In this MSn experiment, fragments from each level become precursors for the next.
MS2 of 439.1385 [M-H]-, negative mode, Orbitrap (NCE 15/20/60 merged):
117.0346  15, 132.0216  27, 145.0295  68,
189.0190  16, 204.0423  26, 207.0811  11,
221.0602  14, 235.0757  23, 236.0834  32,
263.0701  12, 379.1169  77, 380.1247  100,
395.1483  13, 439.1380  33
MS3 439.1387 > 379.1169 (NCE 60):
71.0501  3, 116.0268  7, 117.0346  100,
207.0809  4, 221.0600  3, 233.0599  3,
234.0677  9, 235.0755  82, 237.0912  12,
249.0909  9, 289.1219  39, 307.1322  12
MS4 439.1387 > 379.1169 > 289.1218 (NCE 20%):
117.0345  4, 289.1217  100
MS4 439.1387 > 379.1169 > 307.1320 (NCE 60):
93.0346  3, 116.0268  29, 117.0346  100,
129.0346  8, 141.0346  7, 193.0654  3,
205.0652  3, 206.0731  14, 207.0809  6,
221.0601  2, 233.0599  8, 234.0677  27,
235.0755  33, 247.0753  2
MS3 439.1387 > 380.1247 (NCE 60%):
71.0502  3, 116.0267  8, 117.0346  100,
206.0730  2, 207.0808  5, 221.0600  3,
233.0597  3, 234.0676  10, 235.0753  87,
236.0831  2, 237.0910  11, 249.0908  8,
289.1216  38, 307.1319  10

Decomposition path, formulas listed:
C24H23O8- -(C2H4O2)-> C22H19O6- -(C2H2O4)-> C20H17O2-
C24H23O8- -(C2H4O2)-> C22H19O6- -(C2O3)-> C20H19O3-
C24H23O8- -(C2H3O2)-> C22H20O6-
formula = C24H24O8
np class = Shikimates and Phenylpropanoids > Lignans > Neolignans
smiles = COC(=O)C1(Cc2ccc(O)c(CC3OC3(C)C)c2)OC(=O)C(O)=C1c1ccc(O)cc1
name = Butyrolactone III
main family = Trichocomaceae
